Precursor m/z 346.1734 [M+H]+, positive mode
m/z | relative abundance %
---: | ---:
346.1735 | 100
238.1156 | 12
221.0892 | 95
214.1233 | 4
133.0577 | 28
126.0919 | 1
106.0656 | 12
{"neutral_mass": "345.1653", "candidate_formulas": "C16H22F3N3O2 (-0.8 ppm), C12H28ClN3O6 (-1.6 ppm), C19H21F2N3O (+2.5 ppm); 43 CHNOPSFCl formulas within 10 ppm", "formula": "C19H21F2N3O", "fragments": "238.1156 C12H14F2N3+; 221.0892 C12H11F2N2+; 214.1233 C14H16NO+; 133.0577 C5H7F2N2+; 106.0656 C7H8N+", "smiles": "C(=O)(CC1C=CCC1)NC(Cc1nccn1C(F)F)c1ccccc1", "instrument": "Bruker timsTOF Pro 2", "collision_energy": "20 eV", "ccs": "182.1"}
